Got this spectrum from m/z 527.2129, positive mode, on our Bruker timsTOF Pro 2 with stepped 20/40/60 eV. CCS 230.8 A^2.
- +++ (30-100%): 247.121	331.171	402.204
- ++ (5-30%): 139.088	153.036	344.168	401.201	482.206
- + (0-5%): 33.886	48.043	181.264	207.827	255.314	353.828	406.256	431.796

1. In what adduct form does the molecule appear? [2M+Na]+
2. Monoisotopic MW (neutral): 252.1110
3. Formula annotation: C12H16N2O4
4. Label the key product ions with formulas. 139.088 C7H11N2O+
5. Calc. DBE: 6
6. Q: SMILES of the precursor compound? Cc1ocnc1C(=O)N(CCC(=O)O)CC1CC1
